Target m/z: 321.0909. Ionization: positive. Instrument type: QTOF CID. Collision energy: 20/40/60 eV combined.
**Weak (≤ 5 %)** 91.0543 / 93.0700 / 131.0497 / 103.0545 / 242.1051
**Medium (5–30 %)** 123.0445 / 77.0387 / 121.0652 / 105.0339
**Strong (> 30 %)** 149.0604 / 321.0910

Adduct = [M+H]+
Formula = C15H16N2O4S
Smiles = CS(=O)(=O)c1ccc(NCc2ccc3c(c2)OCCO3)cn1
